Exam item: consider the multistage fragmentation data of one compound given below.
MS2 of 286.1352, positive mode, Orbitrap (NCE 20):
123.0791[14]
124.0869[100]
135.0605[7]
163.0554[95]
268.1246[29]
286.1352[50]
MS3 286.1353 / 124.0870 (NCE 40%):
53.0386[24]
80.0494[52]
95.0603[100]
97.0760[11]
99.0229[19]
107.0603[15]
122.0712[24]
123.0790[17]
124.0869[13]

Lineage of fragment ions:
C16H17FN3O+, minus C10H7FO gives C6H10N3+
1. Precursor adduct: [M+H]+
2. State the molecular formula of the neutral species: C16H16FN3O
3. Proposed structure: Cc1cc(CNC(=O)C2CC2c2ccc(F)cc2)ncn1
